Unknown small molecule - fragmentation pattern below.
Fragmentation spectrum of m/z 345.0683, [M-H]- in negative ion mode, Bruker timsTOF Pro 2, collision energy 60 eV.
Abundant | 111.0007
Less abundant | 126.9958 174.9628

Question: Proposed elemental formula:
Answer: C14H19ClN2O4S
Question: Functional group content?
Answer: amide, alcohol, sulfonamide, benzene ring, aryl chloride
Question: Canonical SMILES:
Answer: C=CCC(C)NC(=O)C(CO)NS(=O)(=O)c1ccc(Cl)cc1
